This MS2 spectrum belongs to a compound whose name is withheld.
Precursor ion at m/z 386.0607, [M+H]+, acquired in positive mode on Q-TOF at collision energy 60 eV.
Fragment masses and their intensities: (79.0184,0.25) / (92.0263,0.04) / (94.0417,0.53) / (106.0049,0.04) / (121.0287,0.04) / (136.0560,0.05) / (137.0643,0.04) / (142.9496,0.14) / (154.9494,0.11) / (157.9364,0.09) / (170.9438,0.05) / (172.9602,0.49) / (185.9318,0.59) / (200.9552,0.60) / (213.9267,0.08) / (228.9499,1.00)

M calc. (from [M+H]+): 386.0607 - 1.0073 = 385.0534 Da
The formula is C16H20BrNO5 (+2.4 ppm, RDBE 7).
Fragment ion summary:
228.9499 C8H6BrO3+, loss of C8H15NO2
200.9552 C7H6BrO2+, loss of C9H15NO3
172.9602 C6H6BrO+, loss of C10H15NO4
170.9438 C6H4BrO+, loss of C10H17NO4
154.9494 C6H4Br+, loss of C10H17NO5
106.0049 C6H2O2+, loss of C10H19BrNO3
79.0184 C5H3O+, loss of C11H18BrNO4
Here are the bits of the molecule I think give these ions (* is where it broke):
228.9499 *Oc1c(Br)cc(C(*)=O)cc1OC
200.9552 *Oc1c(Br)cc(*)cc1OC
Identified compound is (2R)-1-(3-bromo-5-methoxy-4-propoxybenzoyl)pyrrolidine-2-carboxylic acid; C16H20BrNO5; CCCOc1c(Br)cc(C(=O)N2CCCC2C(=O)O)cc1OC
